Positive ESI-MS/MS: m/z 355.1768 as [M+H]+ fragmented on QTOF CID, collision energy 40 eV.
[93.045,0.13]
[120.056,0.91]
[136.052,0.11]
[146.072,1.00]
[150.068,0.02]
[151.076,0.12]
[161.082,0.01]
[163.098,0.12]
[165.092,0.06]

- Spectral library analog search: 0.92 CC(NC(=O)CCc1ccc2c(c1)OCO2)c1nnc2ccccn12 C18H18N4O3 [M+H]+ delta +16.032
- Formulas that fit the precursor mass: C19H22N4O3 (+0.9 ppm), C16H31FO3S2 (-1.0 ppm), C14H31ClN4S2 (+4.7 ppm), C15H30O7S (-4.8 ppm), C16H23F5N2O (-10.0 ppm); 54 CHNOPSFCl formulas within 10 ppm
- Determine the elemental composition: C19H22N4O3
- What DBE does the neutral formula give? 11
- Write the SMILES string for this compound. COc1cccc(CCC(=O)NC(C)c2nnc3ccccn23)c1OC
